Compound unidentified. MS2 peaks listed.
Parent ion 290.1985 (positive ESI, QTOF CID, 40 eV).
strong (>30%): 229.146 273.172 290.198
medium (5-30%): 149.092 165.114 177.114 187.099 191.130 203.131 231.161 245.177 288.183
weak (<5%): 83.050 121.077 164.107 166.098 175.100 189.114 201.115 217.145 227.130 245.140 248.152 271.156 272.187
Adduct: [M+H]+
Neutral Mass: 289.1903
Fragments: 273.172 C15H21N4O+; 231.161 C13H19N4+; 229.146 C13H17N4+; 191.130 C10H15N4+; 177.114 C9H13N4+
Neutral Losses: H3N (ammonia) to 273.172
Formula: C15H23N5O
Rdbe: 7
Groups: amide, aniline nitrogen, piperidine, pyrrolidine, pyrimidine
Smiles: C1CC(CC(N)=O)CCN1c1cc(N2CCCC2)ncn1
